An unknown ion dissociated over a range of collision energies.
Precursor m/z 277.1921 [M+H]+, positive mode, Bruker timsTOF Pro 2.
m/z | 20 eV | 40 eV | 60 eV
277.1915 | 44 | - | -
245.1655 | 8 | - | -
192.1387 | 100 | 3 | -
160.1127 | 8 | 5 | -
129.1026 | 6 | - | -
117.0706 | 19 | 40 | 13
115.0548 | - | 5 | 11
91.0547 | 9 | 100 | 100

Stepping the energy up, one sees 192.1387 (C12H18NO+) lose its lead to 91.0547 (C7H7+).
Major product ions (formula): 192.1387 C12H18NO+; 117.0706 C9H9+; 115.0548 C9H7+; 91.0547 C7H7+
Deduce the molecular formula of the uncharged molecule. C16H24N2O2
Elucidated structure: COCC(Cc1ccccc1)N(C)CC(=O)NC1CC1
Which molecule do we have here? N-cyclopropyl-2-[(1-methoxy-3-phenylpropan-2-yl)(methyl)amino]acetamide
